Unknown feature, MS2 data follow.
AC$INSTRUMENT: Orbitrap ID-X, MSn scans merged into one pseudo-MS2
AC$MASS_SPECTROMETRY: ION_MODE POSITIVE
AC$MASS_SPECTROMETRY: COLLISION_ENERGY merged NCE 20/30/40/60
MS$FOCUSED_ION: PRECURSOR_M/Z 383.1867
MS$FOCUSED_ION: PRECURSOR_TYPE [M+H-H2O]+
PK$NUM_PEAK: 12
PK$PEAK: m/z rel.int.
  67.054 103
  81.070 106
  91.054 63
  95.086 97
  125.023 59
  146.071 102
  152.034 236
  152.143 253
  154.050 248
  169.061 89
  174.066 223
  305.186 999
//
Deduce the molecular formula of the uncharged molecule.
C24H24N4O2
Deduced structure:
O=C(CCc1nc2ncccc2[nH]1)N(Cc1ccccc1)CC(O)c1ccccc1
